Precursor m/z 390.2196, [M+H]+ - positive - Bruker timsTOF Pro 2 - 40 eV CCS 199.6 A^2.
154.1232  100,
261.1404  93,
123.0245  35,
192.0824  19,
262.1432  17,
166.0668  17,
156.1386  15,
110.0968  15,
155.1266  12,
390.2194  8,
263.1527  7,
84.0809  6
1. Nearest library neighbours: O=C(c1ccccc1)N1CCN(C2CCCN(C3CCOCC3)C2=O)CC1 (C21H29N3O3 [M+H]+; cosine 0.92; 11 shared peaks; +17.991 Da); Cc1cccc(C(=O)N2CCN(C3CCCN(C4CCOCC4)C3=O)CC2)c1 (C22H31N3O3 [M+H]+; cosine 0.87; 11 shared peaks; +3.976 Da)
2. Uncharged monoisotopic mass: 389.2115
3. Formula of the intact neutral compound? C21H28FN3O3
4. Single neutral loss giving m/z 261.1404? C6H11NO2
5. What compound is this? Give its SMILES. O=C(c1ccccc1F)N1CCN(C2CCCN(C3CCOCC3)C2=O)CC1
